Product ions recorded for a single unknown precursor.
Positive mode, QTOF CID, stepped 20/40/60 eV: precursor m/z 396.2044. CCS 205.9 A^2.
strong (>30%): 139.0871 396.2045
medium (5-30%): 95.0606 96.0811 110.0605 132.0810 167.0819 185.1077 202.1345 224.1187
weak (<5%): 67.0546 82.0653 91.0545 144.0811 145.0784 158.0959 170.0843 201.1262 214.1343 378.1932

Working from [M+H]+: M = 396.2044 - 1.0073 = 395.1971 Da.
Within 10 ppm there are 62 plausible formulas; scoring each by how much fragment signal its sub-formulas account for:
C18H26FN5O4 +0.6 ppm, 96%
C21H25N5O3 +3.5 ppm, 100%
C18H29N5O3S -5.0 ppm, 100%
C16H23F2N9O -5.7 ppm, 100%
C15H26N9O2P +6.1 ppm, 100%
Candidate C21H25N5O3 preferred (+3.5 ppm, RDBE 12); candidates such as C18H29N5O3S achieve the same coverage only with more heteroatom kinds.
Peak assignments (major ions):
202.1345 C12H16N3+, loss of C9H10N2O3
185.1077 C12H13N2+, loss of C9H13N3O3
167.0819 C8H11N2O2+, loss of C13H15N3O
139.0871 C7H11N2O+, loss of C14H15N3O2
96.0811 C6H10N+, loss of C15H16N4O3
The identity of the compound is Cc1ccc(-n2nc(C)c(NC(=O)CN3C(=O)NC4(CCCC4)C3=O)c2C)cc1, formula C21H25N5O3.
